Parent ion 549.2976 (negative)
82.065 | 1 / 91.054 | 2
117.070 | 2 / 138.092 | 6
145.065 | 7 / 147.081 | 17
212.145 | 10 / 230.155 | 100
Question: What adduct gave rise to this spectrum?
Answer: [2M-H]-
Question: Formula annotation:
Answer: C16H21NO3
Question: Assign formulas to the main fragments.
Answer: 230.155 C15H20NO-; 212.145 C15H18N-; 145.065 C10H9O-; 138.092 C8H12NO-
Question: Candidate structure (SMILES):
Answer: CC(C)CC1(NC(=O)c2cccc(CC(=O)O)c2)CC1
Question: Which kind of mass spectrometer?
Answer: Bruker timsTOF Pro 2
Question: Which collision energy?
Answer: 60 eV
Question: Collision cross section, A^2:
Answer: 241.7
